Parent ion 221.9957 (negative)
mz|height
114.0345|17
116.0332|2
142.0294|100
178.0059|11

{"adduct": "[M-H]-", "candidate_formulas": "C8H2FN3O4 (+0.2 ppm), C5H7Cl2N5O (+0.9 ppm), C6H4F3N3OS (+1.2 ppm), C9H6NO4P (-2.1 ppm), C10H6ClNO3 (-2.9 ppm); 7 CHNOPSFCl formulas within 5 ppm", "formula": "C10H6ClNO3", "neutral_losses": "CO2 (carbon dioxide) to 178.0059", "rdbe": "8", "class": "Quinoline carboxylic acids", "smiles": "O=C(O)c1cc(=O)c2ccc(Cl)cc2[nH]1", "name": "7-Chlorokynurenic acid", "instrument": "Orbitrap ID-X", "collision_energy": "60% (normalized)"}
